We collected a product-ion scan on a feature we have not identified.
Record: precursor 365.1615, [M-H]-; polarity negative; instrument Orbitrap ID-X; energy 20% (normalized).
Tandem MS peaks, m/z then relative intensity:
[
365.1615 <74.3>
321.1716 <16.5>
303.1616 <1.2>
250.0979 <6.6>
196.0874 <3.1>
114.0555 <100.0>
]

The [M-H]- assignment implies a neutral mass of 365.1615 + 1.0073 = 366.1688 Da.
32 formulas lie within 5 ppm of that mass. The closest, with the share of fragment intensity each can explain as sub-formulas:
C10H20F2N10O3 0.0 ppm, 100%
C12H26N6O5S +0.6 ppm, 100%
C20H22N4O3 -1.1 ppm, 100%
Fragment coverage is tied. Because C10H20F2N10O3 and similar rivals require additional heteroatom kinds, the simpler C20H22N4O3 is chosen (-1.1 ppm; RDBE 12).
Reading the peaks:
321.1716 C19H21N4O-, loss of carbon dioxide (CO2)
250.0979 C15H12N3O-, loss of C5H9NO2
196.0874 C12H10N3-, loss of C8H11NO3
114.0555 C5H8NO2-, loss of C15H13N3O
Output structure Cc1nc2c3ccccc3nn2c(C)c1CCC(=O)N1CCCC1C(=O)O, formula C20H22N4O3.
